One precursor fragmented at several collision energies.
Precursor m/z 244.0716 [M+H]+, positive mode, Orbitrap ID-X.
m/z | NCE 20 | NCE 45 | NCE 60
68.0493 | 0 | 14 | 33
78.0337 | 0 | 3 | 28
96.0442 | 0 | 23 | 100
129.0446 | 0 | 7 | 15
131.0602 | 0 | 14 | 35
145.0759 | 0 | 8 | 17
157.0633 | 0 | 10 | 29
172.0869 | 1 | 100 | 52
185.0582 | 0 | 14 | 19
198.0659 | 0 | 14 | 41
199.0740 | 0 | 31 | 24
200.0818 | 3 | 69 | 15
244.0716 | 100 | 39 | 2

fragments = 200.0818 C11H10N3O+, 199.0740 C11H9N3O+, 198.0659 C11H8N3O+, 185.0582 C10H7N3O+, 172.0869 C10H10N3+, 157.0633 C9H7N3+
formula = C12H9N3O3
smiles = n12ccccc1nc1c(cc(C(=O)O)n1C)c2=O
